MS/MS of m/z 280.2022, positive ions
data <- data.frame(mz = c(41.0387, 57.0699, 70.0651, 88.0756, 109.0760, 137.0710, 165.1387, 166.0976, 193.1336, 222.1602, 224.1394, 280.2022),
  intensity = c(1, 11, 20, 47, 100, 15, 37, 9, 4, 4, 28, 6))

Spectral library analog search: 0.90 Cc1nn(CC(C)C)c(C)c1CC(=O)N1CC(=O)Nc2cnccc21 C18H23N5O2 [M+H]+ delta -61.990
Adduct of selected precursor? [M+H]+
Give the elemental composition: C15H25N3O2
Calculate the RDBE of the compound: 5
What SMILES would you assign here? Cc1nn(CC(C)C)c(C)c1CC(=O)N1CC(C)(O)C1
Instrument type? Orbitrap ID-X
Energy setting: NCE 45
